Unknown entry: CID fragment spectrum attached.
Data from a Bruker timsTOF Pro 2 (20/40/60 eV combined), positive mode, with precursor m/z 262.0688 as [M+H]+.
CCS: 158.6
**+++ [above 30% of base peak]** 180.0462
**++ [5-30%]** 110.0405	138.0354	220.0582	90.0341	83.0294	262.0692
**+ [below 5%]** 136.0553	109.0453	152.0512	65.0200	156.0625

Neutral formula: C11H10F3NO3. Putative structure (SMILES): CC(=O)Nc1cc(C(=O)OCC(F)F)ccc1F.
